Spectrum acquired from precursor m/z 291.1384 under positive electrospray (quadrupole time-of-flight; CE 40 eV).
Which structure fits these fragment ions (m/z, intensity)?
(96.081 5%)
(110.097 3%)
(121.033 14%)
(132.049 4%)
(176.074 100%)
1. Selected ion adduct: [M+H]+
2. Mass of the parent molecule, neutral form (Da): 290.1300
3. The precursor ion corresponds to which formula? C12H23N2O4S+
4. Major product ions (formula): 176.074 C7H14NO2S+, 121.033 C4H9O2S+, 96.081 C6H10N+
5. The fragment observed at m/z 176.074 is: C7H14NO2S+
6. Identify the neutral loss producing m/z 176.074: C5H9NO2
7. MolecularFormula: C12H22N2O4S
8. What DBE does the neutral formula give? 3
9. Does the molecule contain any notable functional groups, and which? amide; sulfone; tertiary amine; morpholine
10. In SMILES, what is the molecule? C1CN(CC(=O)N2CCOCC2)CCS(=O)(=O)C1C
